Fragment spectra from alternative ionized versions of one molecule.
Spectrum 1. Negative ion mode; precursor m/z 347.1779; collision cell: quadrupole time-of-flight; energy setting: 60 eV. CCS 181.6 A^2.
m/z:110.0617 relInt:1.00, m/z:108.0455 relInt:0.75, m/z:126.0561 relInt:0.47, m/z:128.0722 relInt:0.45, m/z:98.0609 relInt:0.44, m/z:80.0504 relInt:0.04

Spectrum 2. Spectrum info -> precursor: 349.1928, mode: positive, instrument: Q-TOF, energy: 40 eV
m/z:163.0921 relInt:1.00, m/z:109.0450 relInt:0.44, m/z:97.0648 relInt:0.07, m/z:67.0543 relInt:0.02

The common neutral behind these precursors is 348.1852 from 347.1779 as [M-H]-; 348.1855 from 349.1928 as [M+H]+.
Suggest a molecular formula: C19H25FN2O3. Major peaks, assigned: from the [M-H]- precursor, 128.0722 C6H10NO2-; 126.0561 C6H8NO2-; 110.0617 C6H8NO-; 108.0455 C6H6NO-; 98.0609 C5H8NO-. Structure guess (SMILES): NC(=O)C1(CNC(=O)C2(c3ccc(F)cc3)CCCC2)CCOCC1. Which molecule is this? 4-({[1-(4-fluorophenyl)cyclopentyl]formamido}methyl)oxane-4-carboxamide.
